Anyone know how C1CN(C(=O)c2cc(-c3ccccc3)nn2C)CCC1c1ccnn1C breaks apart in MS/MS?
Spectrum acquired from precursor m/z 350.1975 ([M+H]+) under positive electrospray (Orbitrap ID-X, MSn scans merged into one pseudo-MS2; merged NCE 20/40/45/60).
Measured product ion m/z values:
	m=51.0229 h=2 "C4H3+"
	m=63.0229 h=17 "C5H3+"
	m=77.0385 h=5 "C6H5+"
	m=89.0385 h=37
	m=95.0491 h=15 "C6H7O+"
	m=95.0603 h=7 "C5H7N2+"
	m=105.0447 h=2 "C6H5N2+"
	m=116.0494 h=73 "C8H6N+"
	m=121.0759 h=3 "C7H9N2+"
	m=142.0526 h=6 "C9H6N2+"
	m=157.0759 h=7 "C10H9N2+"
	m=164.0818 h=2 "C8H10N3O+"
	m=185.0709 h=100 "C11H9N2O+"
	m=192.1131 h=4 "C10H14N3O+"
	m=350.1974 h=20 "C20H24N5O+"
